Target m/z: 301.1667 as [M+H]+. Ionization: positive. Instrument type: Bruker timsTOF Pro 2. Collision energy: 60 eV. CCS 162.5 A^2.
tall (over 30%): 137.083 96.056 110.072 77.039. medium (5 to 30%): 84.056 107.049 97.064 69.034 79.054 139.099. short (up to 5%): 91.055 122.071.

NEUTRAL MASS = 300.1586
PRECURSOR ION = C16H21N4O2+
DIAGNOSTIC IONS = 77.039 = phenyl
FORMULA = C16H20N4O2
RDBE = 9
GROUPS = amide, benzene ring
SMILES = Cc1nnc2n1CCN(C(=O)CCCOc1ccccc1)C2
